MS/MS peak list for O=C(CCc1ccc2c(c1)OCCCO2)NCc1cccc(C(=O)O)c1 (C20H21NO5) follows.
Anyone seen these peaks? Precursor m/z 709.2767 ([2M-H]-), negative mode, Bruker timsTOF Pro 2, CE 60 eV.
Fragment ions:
|mz|Relative|
|-----|-----|
|354.1342|100|
|282.1134|76|
|135.0449|38|
|254.1187|11|
|310.1447|10|
|121.0292|9|
|148.0763|5|
|134.0370|4|
CCS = 246.6
